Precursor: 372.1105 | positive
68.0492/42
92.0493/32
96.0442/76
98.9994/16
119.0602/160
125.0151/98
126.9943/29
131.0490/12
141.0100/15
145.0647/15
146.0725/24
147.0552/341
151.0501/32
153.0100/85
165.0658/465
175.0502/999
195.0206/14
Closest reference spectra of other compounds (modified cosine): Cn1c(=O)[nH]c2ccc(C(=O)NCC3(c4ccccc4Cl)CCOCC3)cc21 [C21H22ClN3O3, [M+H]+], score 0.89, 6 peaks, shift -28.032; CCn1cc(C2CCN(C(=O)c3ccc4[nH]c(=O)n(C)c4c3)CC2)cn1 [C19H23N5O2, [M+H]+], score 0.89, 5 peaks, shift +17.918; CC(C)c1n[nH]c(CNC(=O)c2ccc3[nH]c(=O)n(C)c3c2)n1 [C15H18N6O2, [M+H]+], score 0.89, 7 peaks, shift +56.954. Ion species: [M+H]+. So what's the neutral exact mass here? 371.1037. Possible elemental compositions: C19H18ClN3O3 (-1.2 ppm), C10H20F3NO10 (-1.9 ppm), C18H10FN9 (-3.0 ppm), C15H19FN3O5P (-3.8 ppm), C9H18F5N5O3S (-4.9 ppm); 57 CHNOPSFCl formulas within 5 ppm. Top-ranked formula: C19H18ClN3O3. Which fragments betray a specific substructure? 125.0151 = chlorobenzyl. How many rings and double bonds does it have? 12. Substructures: amide, benzene ring, pyrrolidine, imidazole, aryl chloride. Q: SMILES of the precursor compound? Cn1c(=O)[nH]c2cc(C(=O)N3CCC(Oc4ccccc4Cl)C3)ccc21. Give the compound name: 5-[3-(2-chlorophenoxy)pyrrolidine-1-carbonyl]-1-methyl-2,3-dihydro-1H-1,3-benzodiazol-2-one. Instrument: Orbitrap ID-X. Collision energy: NCE 60%.
